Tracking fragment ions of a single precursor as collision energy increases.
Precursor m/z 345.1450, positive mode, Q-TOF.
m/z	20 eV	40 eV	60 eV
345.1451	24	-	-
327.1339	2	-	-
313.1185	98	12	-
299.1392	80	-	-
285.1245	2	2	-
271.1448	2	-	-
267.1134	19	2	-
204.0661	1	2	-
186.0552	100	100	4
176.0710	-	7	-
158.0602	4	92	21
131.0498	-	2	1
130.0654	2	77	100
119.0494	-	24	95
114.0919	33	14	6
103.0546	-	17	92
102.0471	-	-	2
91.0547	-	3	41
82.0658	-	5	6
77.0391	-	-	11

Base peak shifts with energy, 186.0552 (C11H8NO2+) first, then 130.0654 (C9H8N+) at the top of the ramp.
Adduct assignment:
[M+H]+
Interpreted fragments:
313.1185 C17H17N2O4+, 299.1392 C17H19N2O3+, 267.1134 C16H15N2O2+, 186.0552 C11H8NO2+, 158.0602 C10H8NO+, 130.0654 C9H8N+, 114.0919 C6H12NO+, 91.0547 C7H7+
Which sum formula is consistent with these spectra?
C18H20N2O5
Compound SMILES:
COCC1(C(=O)O)CCCN1C(=O)c1ncoc1-c1ccc(C)cc1
